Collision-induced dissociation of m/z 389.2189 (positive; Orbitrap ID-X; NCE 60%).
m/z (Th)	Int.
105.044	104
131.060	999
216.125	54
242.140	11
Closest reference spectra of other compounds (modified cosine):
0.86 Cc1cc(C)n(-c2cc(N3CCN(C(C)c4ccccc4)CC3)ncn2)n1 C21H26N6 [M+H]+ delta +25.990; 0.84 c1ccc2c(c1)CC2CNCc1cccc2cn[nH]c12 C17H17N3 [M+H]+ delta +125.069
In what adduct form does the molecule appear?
[M+H]+
Candidate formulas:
C14H34Cl2N6O2 (-1.0 ppm), C19H36Cl2F2O (+1.3 ppm), C21H24N8 (-2.0 ppm), C17H35ClF2N2OS (-2.7 ppm), C18H25FN8O (-4.9 ppm); 36 CHNOPSFCl formulas within 5 ppm
Elemental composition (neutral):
C21H24N8
RDB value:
14
Anyone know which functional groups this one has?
tertiary amine; pyridine; piperazine; imidazole; pyrazole; pyrimidine
Which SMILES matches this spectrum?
Cc1cc(C)n(-c2cc(N3CCN(Cc4cn5ccccc5n4)CC3)ncn2)n1
